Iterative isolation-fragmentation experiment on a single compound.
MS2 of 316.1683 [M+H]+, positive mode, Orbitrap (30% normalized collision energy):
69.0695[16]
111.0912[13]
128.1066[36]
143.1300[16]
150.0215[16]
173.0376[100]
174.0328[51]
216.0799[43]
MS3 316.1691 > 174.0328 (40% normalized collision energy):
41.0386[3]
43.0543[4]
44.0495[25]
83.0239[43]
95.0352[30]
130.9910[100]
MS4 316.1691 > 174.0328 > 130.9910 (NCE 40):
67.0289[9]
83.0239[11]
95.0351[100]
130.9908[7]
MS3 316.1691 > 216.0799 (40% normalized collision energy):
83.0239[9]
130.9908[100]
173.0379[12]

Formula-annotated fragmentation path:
C14H26N3O3S+ -(C9H18O)-> C5H8N3O2S+ -(C2H5N)-> C3H3N2O2S+
C14H26N3O3S+ -(C6H12O)-> C8H14N3O2S+
Q: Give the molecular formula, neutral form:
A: C14H25N3O3S
Q: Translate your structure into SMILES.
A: CC(C)C1CN(S(=O)(=O)c2cnn(C(C)C)c2)CCCO1
